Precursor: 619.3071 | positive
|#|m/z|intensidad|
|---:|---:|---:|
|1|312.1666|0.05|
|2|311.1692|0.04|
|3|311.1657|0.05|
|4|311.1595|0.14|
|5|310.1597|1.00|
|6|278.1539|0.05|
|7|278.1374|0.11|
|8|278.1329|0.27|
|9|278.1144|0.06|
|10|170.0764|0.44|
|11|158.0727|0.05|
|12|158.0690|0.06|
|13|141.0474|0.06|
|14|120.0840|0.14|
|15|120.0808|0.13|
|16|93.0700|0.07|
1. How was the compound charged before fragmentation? [2M+H]+
2. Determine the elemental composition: C15H23N3O2S
3. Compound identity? methyl 6-(5-tert-butyl-1,3,4-thiadiazol-2-yl)-6-azaspiro[2.5]octane-1-carboxylate
4. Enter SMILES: COC(=O)C1CC12CCN(c1nnc(C(C)(C)C)s1)CC2
5. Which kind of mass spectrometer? Bruker timsTOF Pro 2
6. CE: 60 eV
7. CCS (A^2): 255.5
